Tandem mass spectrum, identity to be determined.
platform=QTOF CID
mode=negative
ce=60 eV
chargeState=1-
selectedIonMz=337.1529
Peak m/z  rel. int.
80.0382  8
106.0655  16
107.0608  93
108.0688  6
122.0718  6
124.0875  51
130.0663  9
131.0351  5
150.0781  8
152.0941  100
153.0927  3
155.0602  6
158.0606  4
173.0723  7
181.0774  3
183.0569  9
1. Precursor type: [M-H]-
2. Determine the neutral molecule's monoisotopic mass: 338.1604
3. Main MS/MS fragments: 152.0941 C6H10N5-, 150.0781 C6H8N5-, 131.0351 C6H3N4-, 124.0875 C6H10N3-, 122.0718 C6H8N3-
4. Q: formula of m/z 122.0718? C6H8N3-
5. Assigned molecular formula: C16H18N8O
6. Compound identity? 1-[1-(3-methylphenyl)-1H-1,2,3-triazole-4-carbonyl]-3-(1H-1,2,3,4-tetrazol-5-yl)piperidine
7. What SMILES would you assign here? Cc1cccc(-n2cc(C(=O)N3CCCC(c4nnn[nH]4)C3)nn2)c1
